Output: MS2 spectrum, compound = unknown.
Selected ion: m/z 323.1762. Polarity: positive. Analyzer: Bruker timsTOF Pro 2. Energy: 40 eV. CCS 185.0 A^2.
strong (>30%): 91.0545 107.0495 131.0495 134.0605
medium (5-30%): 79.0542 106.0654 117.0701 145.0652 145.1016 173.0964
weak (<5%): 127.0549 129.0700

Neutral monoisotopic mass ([M+H]+): 323.1762 - 1.0073 = 322.1689 Da
Candidate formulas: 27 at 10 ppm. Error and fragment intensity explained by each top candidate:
C17H23FN2O3 -1.1 ppm, 100%
C20H22N2O2 +2.5 ppm, 100%
C13H19FN8O +7.3 ppm, 100%
C17H26N2O2S -8.0 ppm, 100%
Tie-break: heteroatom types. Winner C20H22N2O2 (+2.5 ppm, RDBE 11); runner-up C17H23FN2O3 needs more element kinds.
What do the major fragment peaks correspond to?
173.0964 C12H13O+, loss of C8H10N2O
145.1016 C11H13+, loss of C9H10N2O2
145.0652 C10H9O+, loss of C10H14N2O
134.0605 C8H8NO+, loss of C12H15NO
131.0495 C9H7O+, loss of C11H16N2O
117.0701 C9H9+, loss of C11H14N2O2
107.0495 C7H7O+, loss of C13H16N2O
106.0654 C7H8N+, loss of C13H15NO2
91.0545 C7H7+, loss of C13H16N2O2; benzyl/tropylium
Bond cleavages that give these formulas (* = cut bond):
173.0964 *C1CC2(CCC2)Oc2ccccc21
145.0652 *c1ccccc1OC1(*)CCC1
134.0605 *C(=O)CCc1ccccn1
106.0654 *CCc1ccccn1
Correct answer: O=C(CCc1ccccn1)NC1CC2(CCC2)Oc2ccccc21 with formula C20H22N2O2
